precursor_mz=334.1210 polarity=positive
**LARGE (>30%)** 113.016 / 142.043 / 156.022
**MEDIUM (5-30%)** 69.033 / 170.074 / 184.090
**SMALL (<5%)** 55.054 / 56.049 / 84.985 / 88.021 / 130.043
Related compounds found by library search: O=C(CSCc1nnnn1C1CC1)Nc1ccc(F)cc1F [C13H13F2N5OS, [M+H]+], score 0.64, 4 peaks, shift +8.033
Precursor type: [M+H]+
Which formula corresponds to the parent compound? C16H19N3O3S
Tentative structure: CCc1nnc(NC(=O)C2(C)COC(c3ccccc3)OC2)s1
Which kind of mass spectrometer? Orbitrap ID-X
Collision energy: 60% (normalized)
